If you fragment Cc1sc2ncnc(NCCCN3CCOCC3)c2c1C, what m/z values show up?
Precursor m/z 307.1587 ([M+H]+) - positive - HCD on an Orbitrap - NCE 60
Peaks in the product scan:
100.0756 4
128.1069 3
163.0325 13
179.0513 7
192.0589 100
220.0904 85
